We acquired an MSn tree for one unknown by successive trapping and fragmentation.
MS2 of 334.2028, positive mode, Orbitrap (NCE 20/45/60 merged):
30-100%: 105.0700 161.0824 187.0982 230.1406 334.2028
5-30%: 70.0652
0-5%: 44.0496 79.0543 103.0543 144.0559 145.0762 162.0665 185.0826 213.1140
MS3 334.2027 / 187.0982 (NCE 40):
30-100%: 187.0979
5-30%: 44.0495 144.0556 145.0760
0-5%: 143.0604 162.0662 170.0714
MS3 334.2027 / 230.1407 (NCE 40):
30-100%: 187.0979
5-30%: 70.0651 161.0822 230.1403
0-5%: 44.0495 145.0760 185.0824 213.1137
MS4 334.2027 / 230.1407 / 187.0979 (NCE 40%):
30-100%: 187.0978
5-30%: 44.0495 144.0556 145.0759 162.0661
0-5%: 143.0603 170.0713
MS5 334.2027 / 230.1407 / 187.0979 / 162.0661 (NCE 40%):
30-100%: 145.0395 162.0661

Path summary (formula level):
C20H24N5+, minus C10H13N gives C10H11N4+
C20H24N5+, minus C8H8 gives C12H16N5+, minus C2H5N gives C10H11N4+
adduct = [M+H]+
formula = C20H23N5
class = Piperazines
smiles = CC(Nc1nc(N2CCNCC2)nc2ccccc12)c1ccccc1
